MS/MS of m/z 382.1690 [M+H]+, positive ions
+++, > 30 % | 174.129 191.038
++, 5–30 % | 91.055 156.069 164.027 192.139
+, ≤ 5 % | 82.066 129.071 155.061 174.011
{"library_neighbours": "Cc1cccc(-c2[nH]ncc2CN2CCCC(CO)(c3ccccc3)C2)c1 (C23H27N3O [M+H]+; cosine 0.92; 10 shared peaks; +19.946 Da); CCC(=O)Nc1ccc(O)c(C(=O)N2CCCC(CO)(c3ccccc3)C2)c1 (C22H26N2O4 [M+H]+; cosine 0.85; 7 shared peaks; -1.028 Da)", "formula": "C22H24ClN3O", "fragments": "192.139 C12H18NO+; 191.038 C10H8ClN2+; 174.129 C12H16N+; 156.069 C10H8N2+; 91.055 C7H7+", "smiles": "c1cccc(C2(CO)CCCN(Cc3c[nH]nc3-c3cccc(Cl)c3)C2)c1", "instrument": "Bruker timsTOF Pro 2", "collision_energy": "40 eV", "ccs": "187.2"}
